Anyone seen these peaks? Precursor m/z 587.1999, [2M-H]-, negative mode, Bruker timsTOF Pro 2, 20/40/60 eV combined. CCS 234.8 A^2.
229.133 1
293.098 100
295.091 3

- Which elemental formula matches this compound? C14H18N2O3S
